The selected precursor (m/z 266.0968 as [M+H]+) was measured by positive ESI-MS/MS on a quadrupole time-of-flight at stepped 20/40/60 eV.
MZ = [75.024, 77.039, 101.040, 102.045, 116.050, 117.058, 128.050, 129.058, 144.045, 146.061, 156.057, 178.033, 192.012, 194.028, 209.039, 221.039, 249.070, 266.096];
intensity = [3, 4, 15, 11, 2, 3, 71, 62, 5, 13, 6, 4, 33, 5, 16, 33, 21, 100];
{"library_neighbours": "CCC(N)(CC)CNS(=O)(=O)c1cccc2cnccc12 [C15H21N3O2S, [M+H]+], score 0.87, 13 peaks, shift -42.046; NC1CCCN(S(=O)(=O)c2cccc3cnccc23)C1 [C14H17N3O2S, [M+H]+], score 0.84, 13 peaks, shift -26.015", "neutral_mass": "265.0885", "formula": "C12H15N3O2S", "precursor_ion": "C12H16N3O2S+", "diagnostic_ions": "77.039 = phenyl", "smiles": "NCCCNS(=O)(=O)c1cccc2cnccc12"}
